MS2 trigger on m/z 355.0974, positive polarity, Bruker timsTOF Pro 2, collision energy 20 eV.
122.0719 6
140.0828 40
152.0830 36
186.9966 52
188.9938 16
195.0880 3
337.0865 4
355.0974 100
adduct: [M+H]+
formula: C15H16ClFN4O3
fragments: 337.0865 C15H15ClFN4O2+, 186.9966 C8H5ClFO2+
smiles: COc1cc(F)c(C(=O)NCC2CCOC2c2ncn[nH]2)c(Cl)c1
